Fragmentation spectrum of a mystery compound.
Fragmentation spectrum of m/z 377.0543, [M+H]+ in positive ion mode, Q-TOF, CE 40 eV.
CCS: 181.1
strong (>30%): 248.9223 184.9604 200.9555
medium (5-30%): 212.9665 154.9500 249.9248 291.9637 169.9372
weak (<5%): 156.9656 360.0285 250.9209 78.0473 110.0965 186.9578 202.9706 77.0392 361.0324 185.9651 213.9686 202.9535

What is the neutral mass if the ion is [M+H]+? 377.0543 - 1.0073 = 376.0470 Da.
Elemental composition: C14H21BrN2O3S, +3.7 ppm, RDBE 5.
Interpretation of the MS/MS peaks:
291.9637 C9H11BrNO3S+, loss of C5H11N
248.9223 C7H6BrO3S+, loss of C7H16N2
184.9604 C7H6BrO+, loss of C7H16N2O2S
169.9372 C6H3BrO+, loss of C8H19N2O2S
154.9500 C6H4Br+, loss of C8H18N2O3S
Structural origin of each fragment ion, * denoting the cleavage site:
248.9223 *S(=O)(=O)c1ccc(OC)c(Br)c1
184.9604 *c1ccc(OC)c(Br)c1
169.9372 *Oc1ccc(*)cc1Br
154.9500 *c1ccc(*)c(Br)c1
Confirmed: COc1ccc(S(=O)(=O)N2CCCC(C(C)N)C2)cc1Br (C14H21BrN2O3S).
